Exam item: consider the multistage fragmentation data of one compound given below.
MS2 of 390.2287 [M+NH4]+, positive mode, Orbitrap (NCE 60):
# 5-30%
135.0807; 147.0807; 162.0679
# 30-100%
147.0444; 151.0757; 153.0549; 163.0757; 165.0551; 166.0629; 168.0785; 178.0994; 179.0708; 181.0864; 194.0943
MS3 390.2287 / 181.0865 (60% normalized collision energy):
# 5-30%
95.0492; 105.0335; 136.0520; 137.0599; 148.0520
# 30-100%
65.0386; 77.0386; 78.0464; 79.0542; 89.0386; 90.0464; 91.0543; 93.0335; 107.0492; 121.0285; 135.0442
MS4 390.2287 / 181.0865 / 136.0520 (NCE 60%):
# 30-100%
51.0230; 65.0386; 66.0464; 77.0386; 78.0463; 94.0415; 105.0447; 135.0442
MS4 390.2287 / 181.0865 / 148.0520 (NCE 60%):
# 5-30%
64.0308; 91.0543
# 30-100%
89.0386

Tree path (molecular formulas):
C22H32NO5+, minus C12H19NO2 gives C10H13O3+, minus C2H5O gives C8H8O2+
C22H32NO5+, minus C12H19NO2 gives C10H13O3+, minus CH5O gives C9H8O2+
FORMULA: C22H28O5
CLASS: Benzenoids > Benzene and substituted derivatives > Phenylpropanes
SMILES: C=CCc1ccc(OC(C)Cc2cc(OC)c(OC)c(OC)c2)c(OC)c1
